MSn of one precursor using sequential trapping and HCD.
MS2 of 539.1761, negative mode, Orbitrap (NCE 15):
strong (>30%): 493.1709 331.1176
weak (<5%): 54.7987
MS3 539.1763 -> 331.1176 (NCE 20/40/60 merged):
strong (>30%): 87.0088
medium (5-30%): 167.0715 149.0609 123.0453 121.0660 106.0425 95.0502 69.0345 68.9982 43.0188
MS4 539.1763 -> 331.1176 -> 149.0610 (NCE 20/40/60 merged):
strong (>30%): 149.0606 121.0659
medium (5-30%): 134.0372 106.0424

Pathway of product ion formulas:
C25H31O13- -(C7H12O7)-> C18H19O6- -(C9H10O4)-> C9H9O2-
Ion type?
[M+HCOO]-
MolecularFormula:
C24H30O11
Chemotaxonomic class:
Lipids and lipid-like molecules / Prenol lipids
Putative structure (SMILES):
CC1C(=O)CC2C(C(=O)OCCc3ccc(O)cc3)=COC(OC3OC(CO)C(O)C(O)C3O)C12
Any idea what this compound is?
Syringopicroside
